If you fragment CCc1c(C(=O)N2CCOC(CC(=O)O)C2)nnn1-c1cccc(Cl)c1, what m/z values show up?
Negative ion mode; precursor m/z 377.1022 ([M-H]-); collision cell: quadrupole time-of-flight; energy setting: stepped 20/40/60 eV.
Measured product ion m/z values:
126.011 [9.8]
144.067 [2.1] (C6H10NO3-)
163.019 [3.1]
168.045 [2.3]
178.043 [28.6]
204.022 [4.4]
206.037 [5.0]
206.049 [33.4] (C10H9ClN3-)
218.074 [2.7]
232.028 [5.7] (C11H7ClN3O-)
246.079 [2.2]
250.040 [7.2]
275.094 [2.6]
293.081 [4.7] (C13H14ClN4O2-)
333.113 [7.1] (C16H18ClN4O2-)
377.102 [100.0] (C17H18ClN4O4-)
